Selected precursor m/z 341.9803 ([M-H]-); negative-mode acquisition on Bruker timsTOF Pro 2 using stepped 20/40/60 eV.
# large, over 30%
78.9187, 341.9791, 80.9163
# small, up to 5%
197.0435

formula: C13H14BrNO3S
fragments: 78.9187 Br-
diagnostic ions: 78.9187 = bromide
name: methyl 3-(2-bromobenzamido)thiolane-3-carboxylate
smiles: O=C(OC)C1(NC(=O)c2ccccc2Br)CCSC1
